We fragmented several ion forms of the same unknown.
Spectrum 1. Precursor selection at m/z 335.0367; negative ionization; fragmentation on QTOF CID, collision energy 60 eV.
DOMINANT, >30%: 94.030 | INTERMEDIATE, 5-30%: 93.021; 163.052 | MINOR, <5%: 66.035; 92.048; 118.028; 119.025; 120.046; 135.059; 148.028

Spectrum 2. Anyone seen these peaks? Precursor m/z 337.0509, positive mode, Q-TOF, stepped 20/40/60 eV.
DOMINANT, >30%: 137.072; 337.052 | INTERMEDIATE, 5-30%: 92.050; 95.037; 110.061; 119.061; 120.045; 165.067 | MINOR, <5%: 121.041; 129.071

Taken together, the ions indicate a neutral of 336.0440 from 335.0367 as [M-H]-; 336.0436 from 337.0509 as [M+H]+.
FORMULA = C16H14Cl2N2O2
FRAGMENTS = from the [M-H]- precursor, 163.052 C8H7N2O2-; 148.028 C7H4N2O2-; 94.030 C5H4NO-
SMILES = O=C(NC1CC(c2ccc(Cl)c(Cl)c2)C1)c1cc[nH]c(=O)c1
NAME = 2-oxo-N-[(1r,3r)-3-(3,4-dichlorophenyl)cyclobutyl]-1,2-dihydropyridine-4-carboxamide
